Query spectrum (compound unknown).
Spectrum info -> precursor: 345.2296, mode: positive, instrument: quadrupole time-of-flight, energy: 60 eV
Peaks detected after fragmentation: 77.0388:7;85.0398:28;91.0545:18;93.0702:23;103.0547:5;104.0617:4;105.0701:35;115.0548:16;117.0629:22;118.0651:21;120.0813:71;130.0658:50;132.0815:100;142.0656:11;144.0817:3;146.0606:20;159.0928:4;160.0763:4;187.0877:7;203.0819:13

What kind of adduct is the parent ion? [M+H]+
Exact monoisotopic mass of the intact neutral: 344.2212
Parent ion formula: C19H29N4O2+
What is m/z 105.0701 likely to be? C8H9+
Is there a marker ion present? 91.0545 = benzyl/tropylium
Q: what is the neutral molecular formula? C19H28N4O2
Elucidated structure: CN(Cc1ccccc1CNC(=O)C1CNC(=O)N1)C1CCCCC1
